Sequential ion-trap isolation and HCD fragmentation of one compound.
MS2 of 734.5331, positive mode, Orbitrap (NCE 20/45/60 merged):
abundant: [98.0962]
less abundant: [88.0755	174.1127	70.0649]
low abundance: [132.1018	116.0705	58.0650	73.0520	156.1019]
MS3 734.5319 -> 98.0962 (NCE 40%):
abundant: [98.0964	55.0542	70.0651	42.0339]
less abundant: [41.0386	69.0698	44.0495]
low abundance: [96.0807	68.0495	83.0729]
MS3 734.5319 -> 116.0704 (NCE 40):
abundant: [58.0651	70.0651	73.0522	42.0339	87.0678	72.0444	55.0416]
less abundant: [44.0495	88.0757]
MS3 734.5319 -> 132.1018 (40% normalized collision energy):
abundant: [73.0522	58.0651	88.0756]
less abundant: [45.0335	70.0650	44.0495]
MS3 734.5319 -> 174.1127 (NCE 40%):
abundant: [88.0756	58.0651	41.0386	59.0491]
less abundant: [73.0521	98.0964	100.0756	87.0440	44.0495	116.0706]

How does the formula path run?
C41H72N3O8+ -(C35H60N2O8)-> C6H12N+
C41H72N3O8+ -(C36H62N2O6)-> C5H10NO2+
C41H72N3O8+ -(C35H58N2O6)-> C6H14NO2+
C41H72N3O8+ -(C33H56N2O5)-> C8H16NO3+
1. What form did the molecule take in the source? [M+H]+
2. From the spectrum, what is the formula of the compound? C41H71N3O8
3. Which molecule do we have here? Tildipirosin
4. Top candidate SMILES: CCC1OC(=O)CC(O)C(C)C(OC2OC(C)C(O)C(N(C)C)C2O)C(CCN2CCCCC2)CC(C)C(=O)C=CC(C)=CC1CN1CCCCC1
